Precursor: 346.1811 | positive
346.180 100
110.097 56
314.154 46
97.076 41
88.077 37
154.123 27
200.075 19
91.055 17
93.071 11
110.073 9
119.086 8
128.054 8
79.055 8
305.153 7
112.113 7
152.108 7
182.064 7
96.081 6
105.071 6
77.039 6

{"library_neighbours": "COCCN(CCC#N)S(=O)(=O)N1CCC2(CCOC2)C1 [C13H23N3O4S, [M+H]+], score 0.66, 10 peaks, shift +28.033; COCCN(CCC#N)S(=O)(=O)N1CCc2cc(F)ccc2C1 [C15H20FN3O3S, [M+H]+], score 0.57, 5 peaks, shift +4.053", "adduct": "[M+H]+", "neutral_mass": "345.1722", "formula": "C15H27N3O4S", "precursor_ion": "C15H28N3O4S+", "fragments": "314.154 C14H24N3O3S+, 110.097 C7H12N+, 97.076 C5H9N2+", "neutral_losses": "CH4O (methanol) to 314.154", "groups": "methoxy, nitrile, sulfonamide, piperidine", "smiles": "COCCN(CCC#N)S(=O)(=O)N1CCCC2(CCOCC2)C1", "instrument": "Bruker timsTOF Pro 2", "collision_energy": "stepped 20/40/60 eV"}
